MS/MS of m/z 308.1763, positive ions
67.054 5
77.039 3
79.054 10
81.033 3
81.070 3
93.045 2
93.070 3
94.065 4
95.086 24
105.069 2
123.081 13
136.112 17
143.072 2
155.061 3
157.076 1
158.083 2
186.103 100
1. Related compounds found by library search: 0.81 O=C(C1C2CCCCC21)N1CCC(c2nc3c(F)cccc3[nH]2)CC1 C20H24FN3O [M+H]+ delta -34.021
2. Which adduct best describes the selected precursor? [M+H]+
3. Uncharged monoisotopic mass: 307.1685
4. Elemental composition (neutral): C19H21N3O
5. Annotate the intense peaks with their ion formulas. 186.103 C11H12N3+, 136.112 C9H14N+, 123.081 C8H11O+, 95.086 C7H11+, 94.065 C6H8N+, 81.033 C5H5O+, 79.054 C6H7+, 67.054 C5H7+
6. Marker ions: 77.039 = phenyl
7. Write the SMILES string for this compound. CN(C(=O)C1C2CCCCC21)c1ccc(-c2ccccc2)nn1
8. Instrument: Bruker timsTOF Pro 2
9. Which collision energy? 40 eV
10. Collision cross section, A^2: 180.2
